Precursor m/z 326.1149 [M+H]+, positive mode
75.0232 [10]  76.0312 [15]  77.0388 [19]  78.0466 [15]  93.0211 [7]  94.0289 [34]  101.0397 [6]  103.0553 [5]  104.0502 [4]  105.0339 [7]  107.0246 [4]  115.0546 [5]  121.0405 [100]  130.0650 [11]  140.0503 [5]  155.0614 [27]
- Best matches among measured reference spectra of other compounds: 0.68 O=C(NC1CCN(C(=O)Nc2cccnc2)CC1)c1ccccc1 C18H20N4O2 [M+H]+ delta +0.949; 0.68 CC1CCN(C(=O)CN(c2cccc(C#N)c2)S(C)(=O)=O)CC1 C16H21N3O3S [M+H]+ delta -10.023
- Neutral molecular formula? C17H15N3O4
- Characteristic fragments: 105.0339 = benzoyl, 77.0388 = phenyl
- Top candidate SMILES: O=C(NC1CC1)c1cccc(OCc2nc(-c3ccoc3)no2)c1
- MS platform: Bruker timsTOF Pro 2
- CE: 60 eV
- Collision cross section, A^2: 173.7
